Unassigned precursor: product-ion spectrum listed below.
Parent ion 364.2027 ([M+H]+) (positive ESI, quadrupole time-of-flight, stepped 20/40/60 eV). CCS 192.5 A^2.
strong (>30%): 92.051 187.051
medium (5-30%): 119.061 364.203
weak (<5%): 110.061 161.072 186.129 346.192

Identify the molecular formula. C22H25N3O2. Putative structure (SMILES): C(C)(C)c1cccc(C(C)C)c1NC(=O)c1cnc2ccc(C)cn2c1=O.
